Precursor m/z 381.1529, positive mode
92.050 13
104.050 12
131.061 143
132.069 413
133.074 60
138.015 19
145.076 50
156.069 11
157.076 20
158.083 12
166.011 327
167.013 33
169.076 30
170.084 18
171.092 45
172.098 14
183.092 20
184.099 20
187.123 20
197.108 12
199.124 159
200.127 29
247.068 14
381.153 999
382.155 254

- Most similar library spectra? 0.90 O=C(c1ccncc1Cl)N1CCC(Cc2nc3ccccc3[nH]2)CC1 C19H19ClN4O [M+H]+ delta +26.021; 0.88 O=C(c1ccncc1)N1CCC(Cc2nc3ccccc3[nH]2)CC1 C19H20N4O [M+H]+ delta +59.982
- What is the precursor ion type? [M+H]+
- Which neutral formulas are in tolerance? C21H18F2N4O (+2.0 ppm), C14H26FN4O3PS (+2.4 ppm), C15H25F5O3S (+3.1 ppm), C10H18F2N10O4 (-6.4 ppm), C15H23F3N4O2S (-9.9 ppm); 109 CHNOPSFCl formulas within 10 ppm
- What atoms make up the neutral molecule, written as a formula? C21H18F2N4O
- Calculated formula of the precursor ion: C21H19F2N4O+
- Fragment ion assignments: 171.092 C11H11N2+, 166.011 C8H2F2NO+, 145.076 C9H9N2+, 132.069 C8H8N2+, 131.061 C8H7N2+
- Assigned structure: N#Cc1cc(F)c(C(=O)N2CCC(Cc3nc4ccccc4[nH]3)CC2)c(F)c1
- Which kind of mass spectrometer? Bruker timsTOF Pro 2
- Energy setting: 20/40/60 eV combined
- Collision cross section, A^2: 190.2
